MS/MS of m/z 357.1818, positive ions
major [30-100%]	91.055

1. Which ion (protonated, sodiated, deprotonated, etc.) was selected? [M+H]+
2. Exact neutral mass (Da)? 356.1736
3. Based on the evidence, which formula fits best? C20H24N2O4
4. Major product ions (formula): 91.055 C7H7+
5. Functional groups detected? amide, alcohol, benzene ring, pyridine
6. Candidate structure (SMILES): c1ccc(COc2cc(C(=O)NCC3(CO)CCOCC3)ccn2)cc1
7. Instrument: Bruker timsTOF Pro 2
8. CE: 60 eV
9. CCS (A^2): 192.2
